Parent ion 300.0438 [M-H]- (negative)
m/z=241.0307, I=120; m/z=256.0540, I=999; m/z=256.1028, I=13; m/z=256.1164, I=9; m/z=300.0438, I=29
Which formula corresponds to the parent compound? C14H11N3O3S
Precursor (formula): C14H10N3O3S-
Annotate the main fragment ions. 256.0540 C13H10N3OS-
Groups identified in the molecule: carboxylic acid; methoxy; benzene ring; pyridine; imidazole
Which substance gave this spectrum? 2-[(6-methoxy-1H-1,3-benzodiazol-2-yl)sulfanyl]pyridine-3-carboxylic acid
Resolved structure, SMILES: COc1ccc2nc(Sc3ncccc3C(=O)O)[nH]c2c1
Instrument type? Orbitrap ID-X
Collision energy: NCE 15
